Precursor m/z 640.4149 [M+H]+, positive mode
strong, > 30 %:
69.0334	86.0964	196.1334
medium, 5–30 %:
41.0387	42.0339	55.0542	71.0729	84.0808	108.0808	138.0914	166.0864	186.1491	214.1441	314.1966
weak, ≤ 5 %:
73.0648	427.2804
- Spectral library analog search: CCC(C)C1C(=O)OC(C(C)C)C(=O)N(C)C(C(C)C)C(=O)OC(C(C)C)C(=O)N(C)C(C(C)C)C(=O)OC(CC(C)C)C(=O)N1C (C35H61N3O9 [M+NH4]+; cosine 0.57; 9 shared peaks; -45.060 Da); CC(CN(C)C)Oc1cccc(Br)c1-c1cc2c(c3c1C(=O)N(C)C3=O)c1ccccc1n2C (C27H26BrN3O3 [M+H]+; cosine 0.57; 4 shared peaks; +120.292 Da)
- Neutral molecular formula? C33H57N3O9
- What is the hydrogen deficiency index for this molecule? 7
- SMILES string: CC(C)C1OC(=O)C(C(C)C)N(C)C(=O)C(C(C)C)OC(=O)C(C(C)C)N(C)C(=O)C(C(C)C)OC(=O)C(C(C)C)N(C)C1=O
- Chemical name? Enniatin B
- Which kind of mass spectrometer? Orbitrap ID-X, MSn scans merged into one pseudo-MS2
- Collision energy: stepped or merged NCE 20/30/40/60
